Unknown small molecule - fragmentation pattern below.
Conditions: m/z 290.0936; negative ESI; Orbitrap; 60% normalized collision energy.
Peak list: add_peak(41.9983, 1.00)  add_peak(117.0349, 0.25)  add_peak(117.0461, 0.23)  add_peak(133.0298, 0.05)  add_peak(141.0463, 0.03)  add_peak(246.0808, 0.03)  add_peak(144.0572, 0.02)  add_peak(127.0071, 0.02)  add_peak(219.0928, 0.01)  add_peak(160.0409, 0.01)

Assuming [M-H]-, what neutral mass results? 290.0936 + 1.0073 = 291.1009 Da.
Got 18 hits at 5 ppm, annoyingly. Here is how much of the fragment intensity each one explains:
C8H15FN7O2P 0.0 ppm, 99%
C17H13N3O2 +0.3 ppm, 99%
C14H14FN3O3 -3.6 ppm, 96%
Result: C17H13N3O2 (+0.3 ppm, RDBE 13). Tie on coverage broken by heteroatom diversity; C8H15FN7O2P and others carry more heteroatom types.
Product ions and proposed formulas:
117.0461 C7H5N2-, loss of C10H7NO2
117.0349 C8H5O-, loss of C9H7N3O
41.9983 CNO-, loss of C16H12N2O; cyanate
Result: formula C17H13N3O2, SMILES O=C(NCc1nc2ccccc2[nH]1)c1coc2ccccc12
